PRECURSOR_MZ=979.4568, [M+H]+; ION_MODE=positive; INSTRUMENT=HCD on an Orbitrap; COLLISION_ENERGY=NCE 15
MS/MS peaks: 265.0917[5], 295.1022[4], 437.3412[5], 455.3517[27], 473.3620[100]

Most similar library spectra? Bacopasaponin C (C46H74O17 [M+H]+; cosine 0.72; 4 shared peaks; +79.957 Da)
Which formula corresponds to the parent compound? C46H74O20S
Elemental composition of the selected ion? C46H75O20S+
Annotation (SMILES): CC(C)=CC1COC23CC4(CO2)C(CCC2C5(C)CCC(OC6OCC(O)C(OC7OC(COS(=O)(=O)O)C(O)C(O)C7O)C6OC6OC(CO)C(O)C6O)C(C)(C)C5CCC24C)C3C1(C)O
Compound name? Bacopaside I
Genus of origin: Bacopa
